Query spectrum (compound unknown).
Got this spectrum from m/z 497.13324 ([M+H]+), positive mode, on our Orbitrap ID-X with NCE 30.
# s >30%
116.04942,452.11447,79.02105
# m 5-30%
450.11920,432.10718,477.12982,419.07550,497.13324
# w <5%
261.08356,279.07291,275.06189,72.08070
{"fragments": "477.12982 C24H16F3N6O2+, 452.11447 C23H14F4N5O+, 450.11920 C23H15F3N5O2+, 432.10718 C23H13F3N5O+, 116.04942 C8H6N+", "formula": "C24H16F4N6O2", "smiles": "Cc1c(NC(=O)c2cc(C(N)=O)nc3cc(F)ccc23)c(C(F)(F)F)nn1Cc1ccc(C#N)cc1"}
